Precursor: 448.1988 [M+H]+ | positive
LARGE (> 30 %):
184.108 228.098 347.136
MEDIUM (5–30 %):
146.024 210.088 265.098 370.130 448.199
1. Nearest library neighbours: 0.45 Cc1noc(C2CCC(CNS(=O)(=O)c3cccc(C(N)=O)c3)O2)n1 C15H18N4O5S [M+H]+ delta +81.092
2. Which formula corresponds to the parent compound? C24H25N5O4
3. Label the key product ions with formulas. 370.130 C21H16N5O2+, 265.098 C16H13N2O2+, 210.088 C9H12N3O3+, 184.108 C8H14N3O2+, 146.024 C8H4NO2+
4. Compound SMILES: CN1C(=O)NC2(CCN(C(=O)Nc3cccc(C(=O)N4CCc5ccccc54)c3)CC2)C1=O
5. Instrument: Orbitrap ID-X
6. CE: NCE 20%
